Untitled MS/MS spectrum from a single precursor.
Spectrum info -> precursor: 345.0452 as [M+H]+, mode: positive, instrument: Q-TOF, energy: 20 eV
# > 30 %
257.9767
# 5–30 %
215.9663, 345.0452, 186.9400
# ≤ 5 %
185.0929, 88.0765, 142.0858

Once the [M+H]+ adduct is accounted for, M = 345.0452 - 1.0073 = 344.0379 Da.
The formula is C13H17BrN2O4 (+2.2 ppm, RDBE 6).
Which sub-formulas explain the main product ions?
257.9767 C9H9BrNO3+, loss of morpholine (C4H9NO)
215.9663 C7H7BrNO2+, loss of C6H11NO2
186.9400 C6H4BrO2+, loss of C7H14N2O2
185.0929 C8H13N2O3+, loss of C5H5BrO
88.0765 C4H10NO+, loss of C9H8BrNO3
Fragment-to-structure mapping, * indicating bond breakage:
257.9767 *C(=O)CCNC(=O)c1oc(Br)cc1C
215.9663 *CNC(=O)c1oc(Br)cc1C
186.9400 *C(=O)c1oc(Br)cc1C
185.0929 *C(=O)NCCC(=O)N1CCOCC1
Verdict: Cc1cc(Br)oc1C(=O)NCCC(=O)N1CCOCC1 (formula C13H17BrN2O4).
